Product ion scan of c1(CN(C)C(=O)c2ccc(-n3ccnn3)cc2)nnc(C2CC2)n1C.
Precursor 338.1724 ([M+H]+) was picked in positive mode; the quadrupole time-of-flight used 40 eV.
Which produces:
# ABUNDANT
144.045 [C9H6NO+]
# LESS ABUNDANT
136.088 [C7H10N3+], 124.088 [C6H10N3+], 116.050 [C8H6N+], 104.026 [C5H2N3+], 89.039 [C7H5+]
# LOW ABUNDANCE
75.023 [C6H3+]
CCS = 189.3
